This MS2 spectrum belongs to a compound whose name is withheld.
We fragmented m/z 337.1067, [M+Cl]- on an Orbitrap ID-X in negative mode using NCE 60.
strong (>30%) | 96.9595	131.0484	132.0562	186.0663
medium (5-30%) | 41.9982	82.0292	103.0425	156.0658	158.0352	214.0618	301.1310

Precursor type [M+Cl]-; M(neutral) = 337.1067 - 34.9694 = 302.1373 Da.
Exam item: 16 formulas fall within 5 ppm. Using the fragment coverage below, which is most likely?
C13H20F2N4S -1.2 ppm, 58%
C9H19N8O2P +1.5 ppm, 76%
C15H18N4O3 -2.0 ppm, 88%
best_formula=C15H18N4O3 ppm_error=-2.0 rdbe=9
Assigned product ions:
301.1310 C15H17N4O3-, loss of hydrogen chloride (ClH)
214.0618 C11H8N3O2-, loss of C4H10ClNO
186.0663 C10H8N3O-, loss of C5H10ClNO2
158.0352 C8H4N3O-, loss of C7H14ClNO2
156.0658 C7H10NO3-, loss of C8H8ClN3
132.0562 C7H6N3-, loss of C8H12ClNO3
131.0484 C7H5N3-, loss of C8H13ClNO3
82.0292 C4H4NO-, loss of C11H14ClN3O2
41.9982 CNO-, loss of C14H18ClN3O2; cyanate
The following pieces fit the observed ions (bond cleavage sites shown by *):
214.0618 *C(=O)CC(*)C(=O)Nc1ccc2[nH]ncc2c1
158.0352 *C(=O)Nc1ccc2[nH]ncc2c1
156.0658 *OCCN1CC(C(*)=O)CC1=O
132.0562 *Nc1ccc2[nH]ncc2c1
Verdict: COCCN1CC(C(=O)Nc2ccc3[nH]ncc3c2)CC1=O (formula C15H18N4O3).
